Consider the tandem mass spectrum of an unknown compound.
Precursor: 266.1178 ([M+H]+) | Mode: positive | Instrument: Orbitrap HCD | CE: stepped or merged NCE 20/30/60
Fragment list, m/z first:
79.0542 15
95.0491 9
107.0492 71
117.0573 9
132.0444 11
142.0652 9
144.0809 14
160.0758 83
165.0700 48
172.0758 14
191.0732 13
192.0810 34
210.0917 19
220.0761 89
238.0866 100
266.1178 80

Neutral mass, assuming [M+H]+: 266.1178 - 1.0073 = 265.1105 Da.
Entry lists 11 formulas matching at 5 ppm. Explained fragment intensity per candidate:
C9H17ClFN5O -0.2 ppm, 67%
C8H17FN5O2P +0.5 ppm, 98%
C17H15NO2 +0.9 ppm, 100%
C9H16F5NO2 +1.5 ppm, 44%
C7H13F2N7O2 +2.4 ppm, 100%
Coverage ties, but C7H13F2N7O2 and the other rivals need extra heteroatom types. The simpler C17H15NO2 is right (+0.9 ppm; RDBE 11).
Taking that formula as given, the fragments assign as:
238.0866 C15H12NO2+, loss of ethylene (C2H4)
220.0761 C15H10NO+, loss of ethanol (C2H6O)
165.0700 C13H9+, loss of C4H7NO2
160.0758 C10H10NO+, loss of C7H6O
107.0492 C7H7O+, loss of C10H9NO
Assign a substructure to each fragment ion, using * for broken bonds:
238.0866 *Oc1ccccc1C=C1C(=O)Nc2ccccc21
220.0761 *c1ccccc1C=C1C(=O)Nc2ccccc21
107.0492 *COc1ccccc1*
Our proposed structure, CCOc1ccccc1C=C1C(=O)Nc2ccccc21, matches the formula C17H15NO2.
